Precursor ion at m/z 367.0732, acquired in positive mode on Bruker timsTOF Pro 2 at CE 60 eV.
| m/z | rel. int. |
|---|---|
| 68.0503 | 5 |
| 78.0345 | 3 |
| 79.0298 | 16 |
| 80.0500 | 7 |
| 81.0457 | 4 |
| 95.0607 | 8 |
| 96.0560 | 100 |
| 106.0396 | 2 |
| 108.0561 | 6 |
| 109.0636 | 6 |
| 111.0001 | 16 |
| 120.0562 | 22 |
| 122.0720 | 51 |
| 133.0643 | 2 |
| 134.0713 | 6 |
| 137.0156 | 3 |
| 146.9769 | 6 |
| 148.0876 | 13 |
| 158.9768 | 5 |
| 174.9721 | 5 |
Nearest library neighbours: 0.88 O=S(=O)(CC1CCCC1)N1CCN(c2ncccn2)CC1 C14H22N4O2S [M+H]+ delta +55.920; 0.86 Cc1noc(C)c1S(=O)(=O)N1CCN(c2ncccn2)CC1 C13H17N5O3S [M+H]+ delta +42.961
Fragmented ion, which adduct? [M+H]+
What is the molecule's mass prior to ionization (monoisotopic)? 366.0650
Which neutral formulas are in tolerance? C16H16Cl2N4O2 (+2.4 ppm), C14H17F2O7P (-5.7 ppm), C12H22ClF2O4PS (+7.2 ppm), C11H18F3O8P (-8.8 ppm); 165 CHNOPSFCl formulas within 10 ppm
Which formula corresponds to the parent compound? C16H16Cl2N4O2
What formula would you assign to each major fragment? 148.0876 C8H10N3+; 122.0720 C6H8N3+; 120.0562 C6H6N3+; 111.0001 C6H4Cl+; 96.0560 C4H6N3+; 95.0607 C5H7N2+; 80.0500 C5H6N+; 79.0298 C4H3N2+
Substructure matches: carboxylic acid; tertiary amine; benzene ring; piperazine; pyrimidine; aryl chloride
Enter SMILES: O=C(O)C(c1cccc(Cl)c1Cl)N1CCN(c2ncccn2)CC1
